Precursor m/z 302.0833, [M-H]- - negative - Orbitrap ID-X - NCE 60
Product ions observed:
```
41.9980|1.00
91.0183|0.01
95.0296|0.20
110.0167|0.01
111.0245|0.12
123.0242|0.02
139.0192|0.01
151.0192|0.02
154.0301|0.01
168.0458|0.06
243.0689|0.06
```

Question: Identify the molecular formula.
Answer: C16H14FNO4
Question: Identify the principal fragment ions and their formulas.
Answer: 243.0689 C14H10FNO2-; 95.0296 C6H4F-; 41.9980 CNO-
Question: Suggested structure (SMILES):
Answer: COc1ccc(F)cc1C(=O)NCc1ccc(C(=O)O)cc1
